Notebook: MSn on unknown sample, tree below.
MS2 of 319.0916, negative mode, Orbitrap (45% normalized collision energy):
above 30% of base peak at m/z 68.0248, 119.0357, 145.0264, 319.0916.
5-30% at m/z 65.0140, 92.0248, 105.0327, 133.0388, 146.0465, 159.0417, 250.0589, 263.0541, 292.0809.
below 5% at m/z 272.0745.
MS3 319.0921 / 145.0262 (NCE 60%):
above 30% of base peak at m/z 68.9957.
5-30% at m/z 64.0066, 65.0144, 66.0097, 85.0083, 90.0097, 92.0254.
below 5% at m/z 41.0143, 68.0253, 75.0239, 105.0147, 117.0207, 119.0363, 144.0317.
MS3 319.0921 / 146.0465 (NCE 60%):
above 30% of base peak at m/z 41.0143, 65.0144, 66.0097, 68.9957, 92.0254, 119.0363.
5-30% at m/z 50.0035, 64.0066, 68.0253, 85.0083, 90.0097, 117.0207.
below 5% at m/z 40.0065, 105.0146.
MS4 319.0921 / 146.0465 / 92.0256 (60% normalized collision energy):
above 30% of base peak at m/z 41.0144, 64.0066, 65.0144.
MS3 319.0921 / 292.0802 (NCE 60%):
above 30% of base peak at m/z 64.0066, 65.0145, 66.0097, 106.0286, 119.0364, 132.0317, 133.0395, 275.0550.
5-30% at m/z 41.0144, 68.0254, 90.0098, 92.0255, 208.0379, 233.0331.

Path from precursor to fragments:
C14H10F3N6-, minus C8H6F3N gives C6H4N5-, minus C2H2N2 gives C4H2N3-
C14H10F3N6-, minus CHN gives C13H9F3N5-
ADDUCT: [M-H]-
FORMULA: C14H11F3N6
SMILES: FC(F)(F)c1cccc(CNc2cc(-n3cncn3)ncn2)c1
